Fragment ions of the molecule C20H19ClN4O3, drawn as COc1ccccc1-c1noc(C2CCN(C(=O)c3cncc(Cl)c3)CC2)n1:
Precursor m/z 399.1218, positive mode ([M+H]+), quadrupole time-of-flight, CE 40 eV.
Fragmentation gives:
strong (>30%): 139.9901 [C6H3ClNO+]
medium (5-30%): 111.9952 [C5H3ClN+] 169.0166 [C7H6ClN2O+] 223.0637 [C11H12ClN2O+]
weak (<5%): 149.0716 [C8H9N2O+]
CCS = 186.2
